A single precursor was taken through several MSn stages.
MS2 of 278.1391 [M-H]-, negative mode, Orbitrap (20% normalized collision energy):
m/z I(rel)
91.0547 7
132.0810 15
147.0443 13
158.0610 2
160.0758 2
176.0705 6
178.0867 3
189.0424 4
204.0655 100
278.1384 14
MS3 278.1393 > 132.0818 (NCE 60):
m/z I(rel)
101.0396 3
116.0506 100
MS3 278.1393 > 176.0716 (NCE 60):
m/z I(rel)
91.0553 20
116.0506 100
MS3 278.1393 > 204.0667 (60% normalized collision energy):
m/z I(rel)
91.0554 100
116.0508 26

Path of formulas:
C15H20NO4- -(C6H10O4)-> C9H10N-
C15H20NO4- -(C5H10O2)-> C10H10NO2-
C15H20NO4- -(C4H10O)-> C11H10NO3-
1. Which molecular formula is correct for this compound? C15H21NO4
2. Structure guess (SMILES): CN(C(=O)OC(C)(C)C)C(Cc1ccccc1)C(=O)O
3. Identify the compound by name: Boc-N-Me-Phe-OH
